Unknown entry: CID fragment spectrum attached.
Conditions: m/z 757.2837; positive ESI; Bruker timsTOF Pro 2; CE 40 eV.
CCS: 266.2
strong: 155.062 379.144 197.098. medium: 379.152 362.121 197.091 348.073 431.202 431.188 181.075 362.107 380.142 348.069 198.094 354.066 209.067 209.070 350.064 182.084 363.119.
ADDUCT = [2M+H]+
FORMULA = C22H19FN2O3
GROUPS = amide; benzene ring; aryl fluoride
SMILES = c1(F)ccc(NC(=O)C(C)Oc2ccc(-c3ccccc3)cc2)cc1C(N)=O
NAME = 5-(2-{[1,1'-biphenyl]-4-yloxy}propanamido)-2-fluorobenzamide
